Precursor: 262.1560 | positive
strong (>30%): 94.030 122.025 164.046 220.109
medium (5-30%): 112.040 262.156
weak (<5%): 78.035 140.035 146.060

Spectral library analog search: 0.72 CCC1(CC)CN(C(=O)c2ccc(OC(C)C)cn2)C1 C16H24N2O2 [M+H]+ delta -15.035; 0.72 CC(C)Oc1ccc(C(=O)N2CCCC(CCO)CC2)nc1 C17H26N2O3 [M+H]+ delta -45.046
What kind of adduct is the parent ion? [M+H]+
Neutral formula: C14H19N3O2
Top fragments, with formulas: 220.109 C11H14N3O2+, 164.046 C7H6N3O2+, 94.030 C5H4NO+
What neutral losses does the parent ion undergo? C3H6 (propene) to 220.109
Notes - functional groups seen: pyridine
What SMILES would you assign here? CC(C)Oc1cccnc1-c1nc(C(C)(C)C)no1
MS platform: Bruker timsTOF Pro 2
Energy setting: 20/40/60 eV combined
Collision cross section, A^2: 166.9
